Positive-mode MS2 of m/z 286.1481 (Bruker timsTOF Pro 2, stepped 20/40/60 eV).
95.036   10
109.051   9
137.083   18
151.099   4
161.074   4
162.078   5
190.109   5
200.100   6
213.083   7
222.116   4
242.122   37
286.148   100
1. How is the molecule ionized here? [M+H]+
2. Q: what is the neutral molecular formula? C12H17F2N5O
3. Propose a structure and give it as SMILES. CCCc1cc(N(CCO)CC(F)F)n2ncnc2n1
